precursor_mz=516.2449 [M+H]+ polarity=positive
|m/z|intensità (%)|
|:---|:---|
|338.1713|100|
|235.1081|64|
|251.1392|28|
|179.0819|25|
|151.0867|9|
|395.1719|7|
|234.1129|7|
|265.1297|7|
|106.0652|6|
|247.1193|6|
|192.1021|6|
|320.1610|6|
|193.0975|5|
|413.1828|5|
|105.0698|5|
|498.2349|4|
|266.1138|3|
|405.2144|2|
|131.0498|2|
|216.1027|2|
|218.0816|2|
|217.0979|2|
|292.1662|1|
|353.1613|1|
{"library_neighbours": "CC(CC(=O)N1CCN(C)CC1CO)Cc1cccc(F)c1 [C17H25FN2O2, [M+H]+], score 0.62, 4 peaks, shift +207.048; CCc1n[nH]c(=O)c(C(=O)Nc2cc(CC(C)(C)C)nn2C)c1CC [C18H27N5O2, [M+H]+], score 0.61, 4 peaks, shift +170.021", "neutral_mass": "515.2380", "candidate_formulas": "C25H33N5O7 (-0.7 ppm), C23H41ClF3N3S2 (-1.2 ppm), C25H37Cl2F2N5 (-3.5 ppm); 121 CHNOPSFCl formulas within 5 ppm", "formula": "C25H33N5O7", "fragments": "338.1713 C16H24N3O5+, 251.1392 C13H19N2O3+, 235.1081 C12H15N2O3+", "class": "Peptidomimetics / Hybrid peptides", "name": "Asterinin D", "smiles": "CCC(NC(=O)CC(NC(=O)C(CO)NC(=O)C(CC)NC(=O)c1ccc[nH]1)c1ccccc1)C(=O)O", "main_genus": "Aster", "instrument": "Orbitrap ID-X", "collision_energy": "NCE 20"}
